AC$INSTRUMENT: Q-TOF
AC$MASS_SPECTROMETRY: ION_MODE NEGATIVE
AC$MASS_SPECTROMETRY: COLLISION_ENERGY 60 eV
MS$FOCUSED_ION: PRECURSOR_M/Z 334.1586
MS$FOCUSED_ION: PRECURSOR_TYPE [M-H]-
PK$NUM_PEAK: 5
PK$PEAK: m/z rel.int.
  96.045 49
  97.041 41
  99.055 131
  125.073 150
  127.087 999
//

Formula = C17H25N3O2S
Smiles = CNC(=O)C1CCCN1C(=O)NCc1cc2c(s1)CCCCC2
